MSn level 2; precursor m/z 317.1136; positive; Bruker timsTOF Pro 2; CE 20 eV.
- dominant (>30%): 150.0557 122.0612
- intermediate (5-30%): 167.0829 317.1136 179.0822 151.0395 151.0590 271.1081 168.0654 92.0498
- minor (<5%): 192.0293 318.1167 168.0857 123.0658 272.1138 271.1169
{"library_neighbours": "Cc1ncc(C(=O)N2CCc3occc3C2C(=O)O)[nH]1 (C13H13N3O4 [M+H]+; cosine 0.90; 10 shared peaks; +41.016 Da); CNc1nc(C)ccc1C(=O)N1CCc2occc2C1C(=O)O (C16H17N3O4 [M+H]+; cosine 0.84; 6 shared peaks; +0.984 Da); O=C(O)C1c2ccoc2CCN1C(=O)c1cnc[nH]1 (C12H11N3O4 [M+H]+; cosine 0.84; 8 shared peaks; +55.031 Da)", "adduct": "[M+H]+", "neutral_mass": "316.1059", "formula": "C16H16N2O5", "precursor_ion": "C16H17N2O5+", "fragments": "179.0822 C9H11N2O2+; 167.0829 C8H11N2O2+; 151.0395 C8H7O3+; 150.0557 C8H8NO2+; 122.0612 C7H8NO+", "smiles": "C(=O)(O)C1c2ccoc2CCN1C(=O)c1ncc(C)cc1OC"}
